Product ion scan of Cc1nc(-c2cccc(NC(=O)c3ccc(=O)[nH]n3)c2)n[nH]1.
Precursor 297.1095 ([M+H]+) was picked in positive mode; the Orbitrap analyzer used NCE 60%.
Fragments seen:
s [>30%]: 67.0288 [C3H3N2+],113.0343,175.0979 [C9H11N4+],201.0770 [C10H9N4O+]
m [5-30%]: 53.0020,57.0446,68.0128,90.0336 [C6H4N+],95.0237 [C4H3N2O+],117.0445,119.0602,123.0187 [C5H3N2O2+],132.0556,134.0710,141.0293,145.0394,158.0711 [C9H8N3+],160.0504
